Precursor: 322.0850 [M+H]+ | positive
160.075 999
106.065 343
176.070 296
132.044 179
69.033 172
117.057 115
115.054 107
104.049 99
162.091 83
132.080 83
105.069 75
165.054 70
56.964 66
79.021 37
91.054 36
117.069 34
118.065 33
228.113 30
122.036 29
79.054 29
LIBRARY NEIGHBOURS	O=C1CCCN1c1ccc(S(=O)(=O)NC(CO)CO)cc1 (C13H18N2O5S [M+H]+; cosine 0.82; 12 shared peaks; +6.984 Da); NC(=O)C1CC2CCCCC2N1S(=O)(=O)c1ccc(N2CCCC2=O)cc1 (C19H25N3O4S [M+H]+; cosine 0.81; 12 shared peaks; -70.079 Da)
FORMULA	C14H15N3O4S
PRECURSOR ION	C14H16N3O4S+
SMILES	Cc1cc(NS(=O)(=O)c2ccc(N3CCCC3=O)cc2)no1
INSTRUMENT	Orbitrap ID-X
COLLISION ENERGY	NCE 60%
